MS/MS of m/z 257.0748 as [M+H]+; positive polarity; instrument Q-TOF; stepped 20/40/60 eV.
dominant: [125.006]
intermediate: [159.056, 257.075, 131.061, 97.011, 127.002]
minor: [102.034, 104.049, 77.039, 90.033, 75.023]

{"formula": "C14H12N2OS", "fragments": "159.056 C9H7N2O+; 131.061 C8H7N2+; 125.006 C6H5OS+; 102.034 C7H4N+; 97.011 C5H5S+", "smiles": "Cc1ccc(C(=O)N(C)c2cccc(C#N)c2)s1"}
